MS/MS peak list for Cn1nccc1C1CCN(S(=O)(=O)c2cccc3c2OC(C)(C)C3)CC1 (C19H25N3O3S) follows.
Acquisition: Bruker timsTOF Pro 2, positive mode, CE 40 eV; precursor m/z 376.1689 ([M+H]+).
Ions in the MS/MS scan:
[84.081, 0.06] <C5H10N+>
[91.055, 0.11] <C7H7+>
[109.077, 0.11] <C6H9N2+>
[119.086, 0.24] <C9H11+>
[123.092, 0.04] <C7H11N2+>
[132.057, 0.03]
[135.085, 0.03]
[146.073, 0.10]
[147.081, 0.19] <C10H11O+>
[163.076, 0.07]
[164.118, 0.03] <C9H14N3+>
[166.135, 1.00] <C9H16N3+>
[168.996, 0.04] <C7H5O3S+>
[193.032, 0.09] <C10H9O2S+>
[211.043, 0.16] <C10H11O3S+>
[376.169, 0.08] <C19H26N3O3S+>
CCS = 194.4
